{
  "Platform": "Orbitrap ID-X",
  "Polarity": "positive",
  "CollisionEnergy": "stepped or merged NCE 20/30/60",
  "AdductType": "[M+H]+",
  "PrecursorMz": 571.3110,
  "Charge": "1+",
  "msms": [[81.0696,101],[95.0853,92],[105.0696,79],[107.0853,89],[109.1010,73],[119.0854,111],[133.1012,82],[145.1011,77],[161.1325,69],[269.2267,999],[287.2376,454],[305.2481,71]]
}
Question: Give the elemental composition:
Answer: C29H46O11
Question: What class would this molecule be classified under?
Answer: Prenol lipids / Terpene glycosides
Question: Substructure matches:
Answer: carboxylic acid; ester; alcohol; glycoside
Question: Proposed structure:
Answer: C=C1C(OC2OC(CO)C(O)C(O)C2O)CC2C(C)(C)C(O)CCC2(C)C1CCC(C)=CCOC(=O)CC(=O)O
